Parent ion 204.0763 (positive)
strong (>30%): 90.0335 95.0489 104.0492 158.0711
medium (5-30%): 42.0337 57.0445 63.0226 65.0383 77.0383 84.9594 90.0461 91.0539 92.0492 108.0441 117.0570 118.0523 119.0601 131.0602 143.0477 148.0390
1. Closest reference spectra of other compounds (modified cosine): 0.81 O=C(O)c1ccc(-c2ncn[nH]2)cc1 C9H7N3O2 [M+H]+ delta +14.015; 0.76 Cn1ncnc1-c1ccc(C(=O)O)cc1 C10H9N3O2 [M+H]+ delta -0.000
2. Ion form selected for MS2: [M+H]+
3. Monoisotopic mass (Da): 203.0695
4. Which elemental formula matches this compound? C10H9N3O2
5. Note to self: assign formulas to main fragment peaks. 158.0711 C9H8N3+; 143.0477 C8H5N3+; 95.0489 C6H7O+; 77.0383 C6H5+
6. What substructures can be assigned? carboxylic acid; benzene ring
7. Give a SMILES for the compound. Cn1cnc(-c2ccc(C(=O)O)cc2)n1
8. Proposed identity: 4-(1-methyl-1H-1,2,4-triazol-3-yl)benzoic acid
9. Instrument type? Orbitrap ID-X
10. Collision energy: 60% (normalized)
